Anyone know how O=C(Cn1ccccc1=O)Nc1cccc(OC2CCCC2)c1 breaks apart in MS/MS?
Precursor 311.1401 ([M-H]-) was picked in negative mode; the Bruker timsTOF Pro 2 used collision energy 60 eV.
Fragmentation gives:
mz,intensity,formula
80.0268,6,
81.0335,3,
94.0303,100,C5H4NO-
107.0374,13,C6H5NO-
108.0460,11,C6H6NO-
134.0247,54,C7H4NO2-
Ion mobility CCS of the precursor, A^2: 184.5
